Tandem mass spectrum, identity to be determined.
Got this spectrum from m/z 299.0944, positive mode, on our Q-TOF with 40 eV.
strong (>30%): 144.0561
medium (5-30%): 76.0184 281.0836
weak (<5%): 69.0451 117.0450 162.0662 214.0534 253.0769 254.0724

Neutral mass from [M+H]+: 299.0944 - 1.0073 = 298.0871 Da.
46 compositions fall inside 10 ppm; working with C15H11FN4O2 (+1.7 ppm; RDBE 12).
Peak-by-peak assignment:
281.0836 C15H10FN4O+, loss of water (H2O)
214.0534 C12H7FN2O+, loss of C3H5N2O
144.0561 C8H6N3+, loss of C7H6FNO2
76.0184 C5H2N+, loss of C10H10FN3O2
69.0451 C3H5N2+, loss of C12H7FN2O2
Structural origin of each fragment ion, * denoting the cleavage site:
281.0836 *c1ccc(F)cc1NC(=O)c1cc(-n2cccn2)ccn1
214.0534 *c1ccnc(C(=O)Nc2cc(F)ccc2*)c1
144.0561 *c1cc(-n2cccn2)ccn1
76.0184 *c1ccnc(*)c1
Output: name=N-(5-fluoro-2-hydroxyphenyl)-4-(1H-pyrazol-1-yl)pyridine-2-carboxamide; formula=C15H11FN4O2; smiles=O=C(Nc1cc(F)ccc1O)c1cc(-n2cccn2)ccn1
